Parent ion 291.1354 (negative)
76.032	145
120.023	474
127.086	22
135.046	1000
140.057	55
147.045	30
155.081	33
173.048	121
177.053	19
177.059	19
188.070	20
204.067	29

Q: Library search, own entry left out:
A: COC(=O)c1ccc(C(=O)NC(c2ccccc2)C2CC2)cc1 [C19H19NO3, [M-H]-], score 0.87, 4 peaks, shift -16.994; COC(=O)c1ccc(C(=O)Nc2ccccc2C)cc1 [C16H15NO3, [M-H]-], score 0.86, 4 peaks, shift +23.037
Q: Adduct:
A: [M-H]-
Q: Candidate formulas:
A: C15H20N2O4 (+1.3 ppm), C13H17FN6O (-7.2 ppm), C6H19F3N8S (+7.3 ppm); 23 CHNOPSFCl formulas within 10 ppm
Q: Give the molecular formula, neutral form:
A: C15H20N2O4
Q: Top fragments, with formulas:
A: 173.048 C10H7NO2-, 155.081 C7H11N2O2-, 140.057 C6H8N2O2-, 135.046 C8H7O2-, 120.023 C7H4O2-, 76.032 C6H4-
Q: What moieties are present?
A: ester, amide, methoxy, benzene ring
Q: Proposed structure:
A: CCCNC(=O)C(C)NC(=O)c1ccc(C(=O)OC)cc1
Q: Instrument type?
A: Bruker timsTOF Pro 2
Q: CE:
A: 40 eV
Q: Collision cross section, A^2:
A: 176.0
